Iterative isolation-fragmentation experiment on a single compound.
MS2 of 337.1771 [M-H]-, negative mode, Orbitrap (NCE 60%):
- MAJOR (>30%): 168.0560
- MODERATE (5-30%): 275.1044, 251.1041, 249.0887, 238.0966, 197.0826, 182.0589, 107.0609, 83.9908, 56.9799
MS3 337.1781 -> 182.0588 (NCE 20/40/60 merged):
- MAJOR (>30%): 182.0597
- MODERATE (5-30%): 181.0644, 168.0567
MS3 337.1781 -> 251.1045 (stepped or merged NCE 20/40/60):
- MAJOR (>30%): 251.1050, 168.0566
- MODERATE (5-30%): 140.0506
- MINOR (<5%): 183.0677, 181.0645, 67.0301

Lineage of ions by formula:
C18H21N6O- -(C5H10O)-> C13H11N6-
Formula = C18H22N6O
Smiles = COC1CCN(c2nnc(-c3cc(-c4ccccc4)n[nH]3)n2C)CC1
